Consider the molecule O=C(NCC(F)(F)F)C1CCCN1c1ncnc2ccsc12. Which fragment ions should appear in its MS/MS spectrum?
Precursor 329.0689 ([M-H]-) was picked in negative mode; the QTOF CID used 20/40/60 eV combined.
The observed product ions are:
idx	m/z	INTENSITY	Annotation
1	329.069	100	C13H12F3N4OS-
2	176.029	44	C8H6N3S-
3	149.018	30	C7H5N2S-
4	135.003	19
5	103.995	7	C3F2NO-
6	124.001	6	C3HF3NO-
7	204.062	3
